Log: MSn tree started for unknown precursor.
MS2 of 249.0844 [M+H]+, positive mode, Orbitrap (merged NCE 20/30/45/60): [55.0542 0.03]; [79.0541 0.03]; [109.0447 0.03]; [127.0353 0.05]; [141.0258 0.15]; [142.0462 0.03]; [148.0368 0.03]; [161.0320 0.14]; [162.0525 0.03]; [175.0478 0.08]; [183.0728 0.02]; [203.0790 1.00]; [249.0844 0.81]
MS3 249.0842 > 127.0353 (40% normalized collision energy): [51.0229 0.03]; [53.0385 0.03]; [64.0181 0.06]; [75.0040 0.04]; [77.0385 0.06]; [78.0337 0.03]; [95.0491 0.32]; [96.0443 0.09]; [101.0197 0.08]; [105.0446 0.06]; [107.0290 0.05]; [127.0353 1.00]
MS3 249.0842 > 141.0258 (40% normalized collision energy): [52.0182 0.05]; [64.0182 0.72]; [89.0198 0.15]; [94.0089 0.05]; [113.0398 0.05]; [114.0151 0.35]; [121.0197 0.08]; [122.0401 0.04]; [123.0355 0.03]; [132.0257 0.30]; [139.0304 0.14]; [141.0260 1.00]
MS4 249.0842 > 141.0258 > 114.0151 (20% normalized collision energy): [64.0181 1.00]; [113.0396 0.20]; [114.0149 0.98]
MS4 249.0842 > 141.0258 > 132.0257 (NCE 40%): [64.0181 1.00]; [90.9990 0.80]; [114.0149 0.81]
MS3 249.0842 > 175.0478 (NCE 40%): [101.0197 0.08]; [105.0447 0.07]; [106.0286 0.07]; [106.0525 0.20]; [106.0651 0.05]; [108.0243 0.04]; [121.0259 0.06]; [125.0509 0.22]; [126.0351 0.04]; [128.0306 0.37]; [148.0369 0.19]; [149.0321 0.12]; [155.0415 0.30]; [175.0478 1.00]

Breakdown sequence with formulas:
C10H12F3N2O2+ -(C4H9FO2)-> C6H3F2N2+ -(CHN)-> C5H2F2N+
C10H12F3N2O2+ -(C3H6O2)-> C7H6F3N2+
Predicted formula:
C10H11F3N2O2
Elucidated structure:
O=C(O)Cn1nc(C(F)(F)F)c2c1CCCC2
